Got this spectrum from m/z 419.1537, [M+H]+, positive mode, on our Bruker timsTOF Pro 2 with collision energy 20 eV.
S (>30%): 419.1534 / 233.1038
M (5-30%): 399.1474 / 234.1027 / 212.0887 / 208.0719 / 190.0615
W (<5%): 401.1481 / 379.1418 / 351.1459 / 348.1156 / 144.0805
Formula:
C20H20F2N4O4
SMILES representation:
Cc1oc(-c2cnn(C)c2)nc1C(=O)N1CCOC(c2cccc(OC(F)F)c2)C1
Any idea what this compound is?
2-[3-(difluoromethoxy)phenyl]-4-[5-methyl-2-(1-methyl-1H-pyrazol-4-yl)-1,3-oxazole-4-carbonyl]morpholine
